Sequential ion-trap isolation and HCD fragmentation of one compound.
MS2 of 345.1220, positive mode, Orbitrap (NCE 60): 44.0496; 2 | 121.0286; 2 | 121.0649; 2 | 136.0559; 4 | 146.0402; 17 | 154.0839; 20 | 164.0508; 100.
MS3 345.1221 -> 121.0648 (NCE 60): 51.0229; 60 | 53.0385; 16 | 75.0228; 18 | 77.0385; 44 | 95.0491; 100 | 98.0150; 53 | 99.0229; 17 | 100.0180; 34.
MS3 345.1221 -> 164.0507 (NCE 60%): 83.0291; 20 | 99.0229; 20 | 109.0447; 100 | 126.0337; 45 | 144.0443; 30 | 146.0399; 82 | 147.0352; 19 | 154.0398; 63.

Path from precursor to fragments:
C16H17F4N2O2+ -(C8H8F4N2O)-> C8H9O+
C16H17F4N2O2+ -(C7H10F3NO)-> C9H7FNO+
1. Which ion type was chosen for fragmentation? [M+H]+
2. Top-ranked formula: C16H16F4N2O2
3. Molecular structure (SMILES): O=C1Nc2ccc(F)cc2C1CC(=O)N1CCCC(C(F)(F)F)C1
